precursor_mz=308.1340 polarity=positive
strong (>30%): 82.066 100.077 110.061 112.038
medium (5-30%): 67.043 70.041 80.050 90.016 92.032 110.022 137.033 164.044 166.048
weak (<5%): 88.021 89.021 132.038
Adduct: [M+H]+
Formula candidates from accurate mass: C12H21NO8 (0.0 ppm), C11H16F3N5O2 (+3.6 ppm), C16H19ClFN3 (+5.1 ppm), C10H20F3NO6 (+8.0 ppm), C14H13N9 (-8.7 ppm); 27 CHNOPSFCl formulas within 10 ppm
So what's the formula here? C11H16F3N5O2
Which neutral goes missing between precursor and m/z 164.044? C6H12N2O2
SMILES: O=C(NCC(n1cncn1)C(F)(F)F)C1(O)CCCNC1
Instrument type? Bruker timsTOF Pro 2
CE: 60 eV
Collision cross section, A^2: 165.8
